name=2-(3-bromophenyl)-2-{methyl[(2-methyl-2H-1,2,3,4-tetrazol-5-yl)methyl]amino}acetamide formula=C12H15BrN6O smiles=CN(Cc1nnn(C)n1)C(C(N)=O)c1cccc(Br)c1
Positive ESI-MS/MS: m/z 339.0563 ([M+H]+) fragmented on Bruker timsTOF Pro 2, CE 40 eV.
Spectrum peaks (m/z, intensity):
dominant (> 30 %): 197.9915 [C8H9BrN+], 133.0524
intermediate (5–30 %): 221.9918 [C10H9BrN+], 181.9731 [C8H7Br+], 183.9753 [C7H7BrN+], 222.9906
